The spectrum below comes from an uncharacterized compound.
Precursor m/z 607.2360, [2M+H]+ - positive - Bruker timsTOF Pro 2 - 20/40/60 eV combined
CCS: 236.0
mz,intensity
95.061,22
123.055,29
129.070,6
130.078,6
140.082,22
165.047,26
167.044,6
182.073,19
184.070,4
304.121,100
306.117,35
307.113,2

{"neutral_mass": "303.1138", "precursor_ion": "C32H37Cl2N6O2+", "formula": "C16H18ClN3O", "rdbe": "9", "smiles": "Cc1cc(CC(=O)NCC2(c3ccccc3Cl)CC2)n[nH]1"}
